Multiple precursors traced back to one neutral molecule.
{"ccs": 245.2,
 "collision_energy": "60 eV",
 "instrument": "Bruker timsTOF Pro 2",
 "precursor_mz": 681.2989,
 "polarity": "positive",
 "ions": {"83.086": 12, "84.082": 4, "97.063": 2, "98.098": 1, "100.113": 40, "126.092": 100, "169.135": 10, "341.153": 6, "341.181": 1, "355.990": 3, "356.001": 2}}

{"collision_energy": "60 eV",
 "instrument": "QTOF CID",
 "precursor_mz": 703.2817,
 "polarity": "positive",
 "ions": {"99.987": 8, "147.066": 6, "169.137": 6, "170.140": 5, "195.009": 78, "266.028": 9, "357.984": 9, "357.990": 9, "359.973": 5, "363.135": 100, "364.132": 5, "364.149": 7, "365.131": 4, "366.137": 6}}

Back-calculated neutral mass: 340.1458 from 681.2989 as [2M+H]+, 340.1462 from 703.2817 as [2M+Na]+.
Elemental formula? C16H24N2O4S
What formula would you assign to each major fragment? from the [2M+Na]+ precursor, 363.135 C16H24N2NaO4S+, 195.009 C7H8NaO3S+, 170.140 C9H18N2O+
Identify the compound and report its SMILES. CC1CCN(C(=O)NCCOc2ccc(S(C)(=O)=O)cc2)CC1
